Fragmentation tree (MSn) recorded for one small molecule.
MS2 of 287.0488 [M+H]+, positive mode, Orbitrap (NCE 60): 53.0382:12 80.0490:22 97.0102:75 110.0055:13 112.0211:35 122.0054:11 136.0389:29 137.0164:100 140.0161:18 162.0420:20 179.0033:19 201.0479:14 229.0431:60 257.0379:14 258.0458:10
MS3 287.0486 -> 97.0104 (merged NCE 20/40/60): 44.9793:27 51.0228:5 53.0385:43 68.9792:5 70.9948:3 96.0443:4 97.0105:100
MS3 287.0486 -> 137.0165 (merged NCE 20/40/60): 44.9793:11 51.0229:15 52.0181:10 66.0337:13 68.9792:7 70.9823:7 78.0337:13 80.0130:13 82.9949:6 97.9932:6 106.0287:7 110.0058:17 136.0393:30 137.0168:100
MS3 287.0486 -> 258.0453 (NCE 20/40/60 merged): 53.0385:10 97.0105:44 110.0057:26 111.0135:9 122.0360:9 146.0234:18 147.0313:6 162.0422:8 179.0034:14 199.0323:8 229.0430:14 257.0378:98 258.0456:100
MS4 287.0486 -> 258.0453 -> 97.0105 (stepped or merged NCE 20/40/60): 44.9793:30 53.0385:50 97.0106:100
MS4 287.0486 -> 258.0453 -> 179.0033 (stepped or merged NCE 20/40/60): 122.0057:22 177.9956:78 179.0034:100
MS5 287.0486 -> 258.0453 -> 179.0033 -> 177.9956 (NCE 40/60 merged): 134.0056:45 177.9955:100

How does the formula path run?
C14H11N2O3S+ -(C8H6O3)-> C6H5N2S+
C14H11N2O3S+ -(CHO)-> C13H10N2O2S+
{"formula": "C14H10N2O3S", "smiles": "c1cc(-c2csc(Nc3ccc4c(c3)OCO4)n2)co1"}
